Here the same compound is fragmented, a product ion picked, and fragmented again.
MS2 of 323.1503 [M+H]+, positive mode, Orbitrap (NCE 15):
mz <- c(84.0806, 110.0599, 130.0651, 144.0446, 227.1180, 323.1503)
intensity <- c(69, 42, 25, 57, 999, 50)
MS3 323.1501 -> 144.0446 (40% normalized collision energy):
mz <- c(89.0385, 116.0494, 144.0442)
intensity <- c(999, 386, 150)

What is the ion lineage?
C18H19N4O2+ -(C9H13N3O)-> C9H6NO+
Q: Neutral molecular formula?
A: C18H18N4O2
Q: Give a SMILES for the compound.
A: O=C(c1cc2ccccc2[nH]1)N1CCCC(Oc2cnccn2)C1
